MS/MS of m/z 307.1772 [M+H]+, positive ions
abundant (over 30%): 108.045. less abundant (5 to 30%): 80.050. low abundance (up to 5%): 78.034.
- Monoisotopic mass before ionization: 306.1692
- Which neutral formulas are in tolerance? C15H22N4O3 (+2.4 ppm), C13H27N2O4P (-3.0 ppm), C13H19FN8 (-5.7 ppm), C10H22F4N4O2 (+6.6 ppm), C15H25ClF2N2 (+8.1 ppm); 15 CHNOPSFCl formulas within 10 ppm
- Which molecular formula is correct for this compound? C15H22N4O3
- Substructures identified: amide; tertiary amine; piperazine
- Which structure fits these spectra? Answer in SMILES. Cn1cccc1C(=O)N1CCN(C2(C(N)=O)CCOC2)CC1
- Instrument: Bruker timsTOF Pro 2
- CE: 60 eV
- Collision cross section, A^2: 173.2
